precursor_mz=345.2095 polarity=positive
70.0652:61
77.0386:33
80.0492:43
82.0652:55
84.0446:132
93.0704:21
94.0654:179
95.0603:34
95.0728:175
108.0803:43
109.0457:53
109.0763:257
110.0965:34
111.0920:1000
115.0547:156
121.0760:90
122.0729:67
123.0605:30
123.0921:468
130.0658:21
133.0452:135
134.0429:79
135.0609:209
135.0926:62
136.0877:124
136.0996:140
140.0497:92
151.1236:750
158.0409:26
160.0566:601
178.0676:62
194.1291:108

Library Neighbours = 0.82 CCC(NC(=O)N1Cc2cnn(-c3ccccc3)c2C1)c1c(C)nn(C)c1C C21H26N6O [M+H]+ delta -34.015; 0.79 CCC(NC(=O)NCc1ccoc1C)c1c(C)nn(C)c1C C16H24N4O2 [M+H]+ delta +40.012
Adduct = [M+H]+
Neutral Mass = 344.2012
Formula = C19H25FN4O
Fragments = 160.0566 C10H7FN+, 123.0921 C7H11N2+, 111.0920 C6H11N2+
Smiles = CCC(NC(=O)N1CCc2cc(F)ccc2C1)c1c(C)nn(C)c1C
Name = 6-fluoro-N-[1-(1,3,5-trimethyl-1H-pyrazol-4-yl)propyl]-1,2,3,4-tetrahydroisoquinoline-2-carboxamide
Instrument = Bruker timsTOF Pro 2
Collision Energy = 60 eV
Ccs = 186.9
